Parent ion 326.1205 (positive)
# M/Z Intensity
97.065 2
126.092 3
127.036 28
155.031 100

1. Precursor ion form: [M+H]+
2. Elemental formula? C16H17F2NO4
3. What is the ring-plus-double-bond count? 8
4. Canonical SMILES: O=C(c1ccc(C(F)F)cc1)N1CC2COCCC2(C(=O)O)C1
5. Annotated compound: (3aS,7aS)-2-[4-(difluoromethyl)benzoyl]-octahydropyrano[3,4-c]pyrrole-7a-carboxylic acid
6. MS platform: Bruker timsTOF Pro 2
7. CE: 40 eV
8. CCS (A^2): 174.5
